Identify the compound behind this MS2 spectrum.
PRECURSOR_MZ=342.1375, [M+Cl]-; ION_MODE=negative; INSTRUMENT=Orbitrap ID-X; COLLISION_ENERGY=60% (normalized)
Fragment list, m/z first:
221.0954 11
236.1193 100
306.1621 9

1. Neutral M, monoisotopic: 307.1685
2. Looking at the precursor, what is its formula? C19H21ClN3O-
3. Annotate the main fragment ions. 306.1621 C19H20N3O-; 236.1193 C15H14N3-; 221.0954 C14H11N3-
4. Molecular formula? C19H21N3O
5. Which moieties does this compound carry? amide, benzene ring, imidazole
6. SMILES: c1c(C)ccc2nc(-c3ccc(C)c(NC(=O)CCC)c3)[nH]c12
7. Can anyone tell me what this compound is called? N-[2-METHYL-5-(6-METHYL-1H-1,3-BENZODIAZOL-2-YL)PHENYL]BUTANAMIDE
